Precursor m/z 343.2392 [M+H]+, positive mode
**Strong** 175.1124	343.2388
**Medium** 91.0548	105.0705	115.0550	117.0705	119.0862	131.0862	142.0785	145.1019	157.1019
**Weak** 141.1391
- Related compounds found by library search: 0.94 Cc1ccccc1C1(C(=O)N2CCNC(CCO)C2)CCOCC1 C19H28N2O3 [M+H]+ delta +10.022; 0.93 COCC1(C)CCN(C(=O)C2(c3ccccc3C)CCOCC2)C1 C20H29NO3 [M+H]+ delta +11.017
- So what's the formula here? C21H30N2O2
- Peak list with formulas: 175.1124 C12H15O+, 157.1019 C12H13+, 145.1019 C11H13+, 142.0785 C11H10+, 131.0862 C10H11+, 119.0862 C9H11+, 117.0705 C9H9+, 105.0705 C8H9+
- What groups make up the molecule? amide; tertiary amine; benzene ring; piperidine; piperazine
- SMILES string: Cc1ccccc1C1(C(=O)N2CCN3CCCCC3C2)CCOCC1
- Which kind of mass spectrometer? Bruker timsTOF Pro 2
- Energy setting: stepped 20/40/60 eV
- CCS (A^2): 179.4
